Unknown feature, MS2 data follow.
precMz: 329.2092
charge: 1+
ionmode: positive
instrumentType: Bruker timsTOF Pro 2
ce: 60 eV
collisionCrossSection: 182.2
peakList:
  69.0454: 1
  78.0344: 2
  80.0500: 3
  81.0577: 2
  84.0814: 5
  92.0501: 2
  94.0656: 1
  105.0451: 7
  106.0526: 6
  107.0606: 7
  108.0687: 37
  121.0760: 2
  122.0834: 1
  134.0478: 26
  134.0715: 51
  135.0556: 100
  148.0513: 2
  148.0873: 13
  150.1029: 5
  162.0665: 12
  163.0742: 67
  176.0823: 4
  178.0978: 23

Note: [M+H]+ assumed; M = 329.2092 - 1.0073 = 328.2019 Da.
Accurate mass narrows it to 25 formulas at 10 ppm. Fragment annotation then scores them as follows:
C14H25FN6O2 -1.2 ppm, 95%
C9H26ClFN10 +1.5 ppm, 57%
C17H24N6O +2.3 ppm, 100%
C15H29N4O2P -2.7 ppm, 95%
C14H28N6OS -7.9 ppm, 95%
The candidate C17H24N6O wins on explained fragment intensity; error +2.3 ppm, RDBE 9.
Fragment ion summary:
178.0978 C9H12N3O+, loss of C8H13N3
162.0665 C8H8N3O+, loss of C9H17N3
148.0873 C8H10N3+, loss of C9H15N3O
135.0556 C7H7N2O+, loss of C10H18N4
134.0715 C7H8N3+, loss of C10H17N3O
108.0687 C6H8N2+, loss of C11H17N4O
107.0606 C6H7N2+, loss of C11H18N4O
106.0526 C6H6N2+, loss of C11H19N4O
105.0451 C6H5N2+, loss of C11H20N4O
Which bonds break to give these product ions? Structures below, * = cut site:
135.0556 *C(=O)Nc1ccc(C)nc1*
106.0526 *Nc1ccc(C)nc1*
105.0451 *Nc1ccc(C)nc1*
Verdict: Cc1ccc(NC(=O)N2CCC(n3cccn3)CC2)c(N(C)C)n1 (formula C17H24N6O).
